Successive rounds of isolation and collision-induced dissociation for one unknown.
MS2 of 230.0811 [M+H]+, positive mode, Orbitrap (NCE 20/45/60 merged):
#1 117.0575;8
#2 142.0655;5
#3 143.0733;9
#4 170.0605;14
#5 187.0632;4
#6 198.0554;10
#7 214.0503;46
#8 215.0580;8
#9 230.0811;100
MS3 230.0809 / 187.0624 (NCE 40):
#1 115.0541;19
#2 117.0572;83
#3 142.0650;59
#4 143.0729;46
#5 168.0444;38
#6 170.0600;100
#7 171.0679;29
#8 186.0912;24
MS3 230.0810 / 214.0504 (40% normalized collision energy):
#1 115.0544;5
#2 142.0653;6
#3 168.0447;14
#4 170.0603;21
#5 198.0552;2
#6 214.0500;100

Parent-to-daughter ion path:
C13H12NO3+, minus C2H3O gives C11H9NO2+
C13H12NO3+, minus CH4 gives C12H8NO3+
Question: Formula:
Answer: C13H11NO3
Question: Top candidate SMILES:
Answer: COc1ccc(C(=O)O)cc1-c1ccccn1
Question: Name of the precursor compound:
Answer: 4-methoxy-3-(pyridin-2-yl)benzoic acid
